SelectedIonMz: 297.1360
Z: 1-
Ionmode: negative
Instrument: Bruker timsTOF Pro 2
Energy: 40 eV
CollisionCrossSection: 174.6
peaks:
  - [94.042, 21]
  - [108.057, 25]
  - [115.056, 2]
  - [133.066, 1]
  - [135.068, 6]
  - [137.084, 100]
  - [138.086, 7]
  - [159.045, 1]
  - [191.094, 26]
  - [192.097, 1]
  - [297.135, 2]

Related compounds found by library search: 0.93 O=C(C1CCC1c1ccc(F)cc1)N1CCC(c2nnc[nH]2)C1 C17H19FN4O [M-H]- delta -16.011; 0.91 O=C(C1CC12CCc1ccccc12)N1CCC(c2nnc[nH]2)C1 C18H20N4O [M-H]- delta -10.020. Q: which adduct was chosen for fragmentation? [M-H]-. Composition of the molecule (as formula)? C16H18N4O2. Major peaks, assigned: 191.094 C9H11N4O-, 137.084 C6H9N4-, 108.057 C5H6N3-. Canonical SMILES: O=C(C1CCc2ccccc2O1)N1CCC(c2nnc[nH]2)C1.
